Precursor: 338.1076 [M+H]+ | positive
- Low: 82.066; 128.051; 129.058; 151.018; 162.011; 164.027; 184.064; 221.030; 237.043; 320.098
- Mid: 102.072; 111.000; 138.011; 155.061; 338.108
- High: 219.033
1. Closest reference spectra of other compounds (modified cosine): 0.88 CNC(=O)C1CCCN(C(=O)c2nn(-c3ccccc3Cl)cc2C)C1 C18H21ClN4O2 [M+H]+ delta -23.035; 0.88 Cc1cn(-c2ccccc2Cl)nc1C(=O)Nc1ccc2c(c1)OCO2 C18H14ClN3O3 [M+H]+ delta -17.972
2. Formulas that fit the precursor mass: C13H18ClF2N3O3 (-0.5 ppm), C10H21F2NO7S (-1.1 ppm), C16H17ClFN3O2 (+2.9 ppm), C12H23Cl2F2NO3 (-5.9 ppm); 74 CHNOPSFCl formulas within 10 ppm
3. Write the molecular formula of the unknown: C16H17ClFN3O2
4. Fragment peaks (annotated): 320.098 C16H16ClFN3O+, 111.000 C6H4Cl+, 102.072 C5H9FN+
5. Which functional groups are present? amide, alcohol, benzene ring, pyrrolidine, pyrazole, aryl chloride
6. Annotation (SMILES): Cc1cn(-c2ccccc2Cl)nc1C(=O)N1CC(F)CC1CO
7. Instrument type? Bruker timsTOF Pro 2
8. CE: 20/40/60 eV combined
9. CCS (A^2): 176.7
